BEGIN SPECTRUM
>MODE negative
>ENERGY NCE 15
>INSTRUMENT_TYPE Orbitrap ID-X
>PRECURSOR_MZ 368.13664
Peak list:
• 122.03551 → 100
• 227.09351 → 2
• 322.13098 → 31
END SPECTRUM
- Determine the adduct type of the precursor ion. [M+HCOO]-
- Suggest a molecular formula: C17H17N5O2
- Major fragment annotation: 322.13098 C17H16N5O2-; 122.03551 C5H4N3O-
- Compound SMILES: n1(Cc2ccc(NC(=O)Nc3[nH]ncc3C)cc2)ccccc1=O
